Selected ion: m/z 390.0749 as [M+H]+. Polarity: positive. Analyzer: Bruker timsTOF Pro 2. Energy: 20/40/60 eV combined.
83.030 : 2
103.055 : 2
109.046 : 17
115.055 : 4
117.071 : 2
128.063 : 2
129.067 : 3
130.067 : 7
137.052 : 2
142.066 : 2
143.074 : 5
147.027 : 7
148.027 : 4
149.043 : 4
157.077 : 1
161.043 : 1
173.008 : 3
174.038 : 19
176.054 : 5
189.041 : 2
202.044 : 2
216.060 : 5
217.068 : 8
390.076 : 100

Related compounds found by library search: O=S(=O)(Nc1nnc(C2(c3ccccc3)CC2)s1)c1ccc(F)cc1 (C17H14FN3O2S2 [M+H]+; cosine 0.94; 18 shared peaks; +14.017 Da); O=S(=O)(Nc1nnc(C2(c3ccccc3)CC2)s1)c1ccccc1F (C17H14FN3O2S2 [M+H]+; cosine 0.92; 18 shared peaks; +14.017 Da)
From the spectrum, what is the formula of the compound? C18H16FN3O2S2
What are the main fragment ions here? 173.008 C7H6FO2S+; 147.027 C6H8FOS+; 109.046 C7H6F+
Functional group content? sulfonamide, benzene ring, aryl fluoride
Annotation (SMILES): Cc1cc(S(=O)(=O)Nc2nnc(C3(c4ccccc4)CC3)s2)ccc1F
